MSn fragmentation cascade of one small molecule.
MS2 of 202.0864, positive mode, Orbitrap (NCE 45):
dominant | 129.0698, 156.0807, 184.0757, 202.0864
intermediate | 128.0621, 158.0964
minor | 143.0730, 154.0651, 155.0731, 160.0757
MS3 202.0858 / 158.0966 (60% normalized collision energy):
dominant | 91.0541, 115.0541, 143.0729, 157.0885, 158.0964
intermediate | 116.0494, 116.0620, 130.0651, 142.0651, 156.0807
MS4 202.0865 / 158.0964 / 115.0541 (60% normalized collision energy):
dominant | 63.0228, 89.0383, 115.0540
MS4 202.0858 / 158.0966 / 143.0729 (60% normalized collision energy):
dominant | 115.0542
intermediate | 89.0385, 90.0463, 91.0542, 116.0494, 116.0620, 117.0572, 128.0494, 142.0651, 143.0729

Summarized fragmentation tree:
C12H12NO2+, minus CO2 gives C11H12N+, minus C2H5N gives C9H7+
C12H12NO2+, minus CO2 gives C11H12N+, minus CH3 gives C10H9N+
How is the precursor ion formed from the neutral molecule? [M+H]+
Neutral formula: C12H11NO2
Output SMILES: Cc1nc2ccccc2c(C)c1C(=O)O
